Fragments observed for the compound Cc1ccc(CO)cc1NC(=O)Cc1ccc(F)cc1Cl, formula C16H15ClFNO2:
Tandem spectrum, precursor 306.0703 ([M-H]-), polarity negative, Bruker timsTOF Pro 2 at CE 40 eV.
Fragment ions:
168.988(5),150.034(2),149.029(4),143.007(100),136.076(3),134.061(5),132.045(65),118.066(9),106.066(3)
Collision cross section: 173.0
